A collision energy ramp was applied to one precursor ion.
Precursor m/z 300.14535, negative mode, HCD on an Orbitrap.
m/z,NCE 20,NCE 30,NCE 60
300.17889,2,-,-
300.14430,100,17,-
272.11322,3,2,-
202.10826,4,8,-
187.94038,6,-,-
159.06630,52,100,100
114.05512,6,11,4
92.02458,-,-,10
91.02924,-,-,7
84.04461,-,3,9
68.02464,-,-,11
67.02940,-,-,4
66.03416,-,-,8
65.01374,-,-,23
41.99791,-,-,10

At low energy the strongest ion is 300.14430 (C15H18N5O2-), but at high energy 159.06630 (C8H7N4-) outgrows it.
Name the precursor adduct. [M-H]-. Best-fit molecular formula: C15H19N5O2. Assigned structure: c1c(NCCNC(=O)C2CCCO2)ncnc1-n1cccc1.
